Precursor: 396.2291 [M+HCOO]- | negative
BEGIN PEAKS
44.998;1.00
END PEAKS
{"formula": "C22H29N3O", "precursor_ion": "C23H30N3O3-", "smiles": "Cc1cc(N2CCC(CNC(=O)CCCc3ccccc3)CC2)ccn1", "instrument": "Orbitrap ID-X", "collision_energy": "20% (normalized)"}
